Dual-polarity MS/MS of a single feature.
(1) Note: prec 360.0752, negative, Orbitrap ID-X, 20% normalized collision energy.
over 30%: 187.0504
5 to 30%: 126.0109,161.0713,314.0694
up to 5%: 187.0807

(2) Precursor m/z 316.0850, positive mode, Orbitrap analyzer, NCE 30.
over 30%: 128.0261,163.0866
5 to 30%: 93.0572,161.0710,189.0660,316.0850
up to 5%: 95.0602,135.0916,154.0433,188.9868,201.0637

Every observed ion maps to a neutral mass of 315.0770 from 360.0752 as [M+HCOO]-; 315.0777 from 316.0850 as [M+H]+.
Q: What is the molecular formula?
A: C16H14ClN3O2
Q: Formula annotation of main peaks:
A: from the [M+HCOO]- precursor, 314.0694 C16H13ClN3O2-; 187.0504 C10H7N2O2-; 161.0713 C9H9N2O-; 126.0109 C6H5ClN-
Q: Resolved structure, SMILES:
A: CN1C(=O)Cc2cc(NC(=O)Nc3cccc(Cl)c3)ccc21
